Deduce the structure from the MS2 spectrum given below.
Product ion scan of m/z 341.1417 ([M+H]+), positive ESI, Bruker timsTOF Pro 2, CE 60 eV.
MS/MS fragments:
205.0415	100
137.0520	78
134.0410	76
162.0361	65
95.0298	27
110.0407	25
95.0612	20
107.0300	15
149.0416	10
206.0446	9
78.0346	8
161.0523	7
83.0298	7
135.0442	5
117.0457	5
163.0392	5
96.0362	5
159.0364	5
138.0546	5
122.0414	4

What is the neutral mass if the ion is [M+H]+? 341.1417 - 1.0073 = 340.1344 Da.
Note: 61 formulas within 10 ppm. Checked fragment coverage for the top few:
C18H17FN4O2 +2.6 ppm, 97%
C11H25N4O4PS +3.0 ppm, 83%
C13H18ClFN8 +5.1 ppm, 96%
C11H14F2N10O +7.1 ppm, 96%
C18H17FN4O2 explains the most fragment signal, so it is taken as the formula (+2.6 ppm, 12 rings plus double bonds).
Observed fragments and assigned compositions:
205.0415 C10H6FN2O2+, loss of C8H12N2
162.0361 C9H5FNO+, loss of C9H13N3O
161.0523 C9H6FN2+, loss of C9H12N2O2
159.0364 C9H4FN2+, loss of C9H14N2O2
95.0298 C6H4F+, loss of C12H14N4O2
Observed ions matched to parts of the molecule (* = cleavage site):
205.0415 *C(=O)c1c(-c2ccc(F)cc2)[nH]n(*)c1=O
95.0298 *c1ccc(F)cc1
We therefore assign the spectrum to CC(C)n1[nH]c(-c2ccc(F)cc2)c(C(=O)Nc2ccccn2)c1=O, a compound of formula C18H17FN4O2.
